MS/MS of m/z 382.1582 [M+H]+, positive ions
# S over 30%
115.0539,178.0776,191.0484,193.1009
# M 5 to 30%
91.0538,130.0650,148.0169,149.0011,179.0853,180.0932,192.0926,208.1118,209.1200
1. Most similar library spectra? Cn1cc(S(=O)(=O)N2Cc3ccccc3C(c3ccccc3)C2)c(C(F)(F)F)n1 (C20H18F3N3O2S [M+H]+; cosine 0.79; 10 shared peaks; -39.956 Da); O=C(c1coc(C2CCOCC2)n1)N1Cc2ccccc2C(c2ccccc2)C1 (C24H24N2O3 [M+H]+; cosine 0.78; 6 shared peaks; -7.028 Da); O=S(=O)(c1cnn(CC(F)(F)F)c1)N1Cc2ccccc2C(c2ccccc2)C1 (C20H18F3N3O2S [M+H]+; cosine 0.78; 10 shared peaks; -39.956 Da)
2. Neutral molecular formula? C21H23N3O2S
3. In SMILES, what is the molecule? CC(C)n1cnc(S(=O)(=O)N2Cc3ccccc3C(c3ccccc3)C2)c1
4. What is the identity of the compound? 4-phenyl-2-{[1-(propan-2-yl)-1H-imidazol-4-yl]sulfonyl}-1,2,3,4-tetrahydroisoquinoline
5. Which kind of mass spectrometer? Orbitrap ID-X
6. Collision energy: NCE 45%
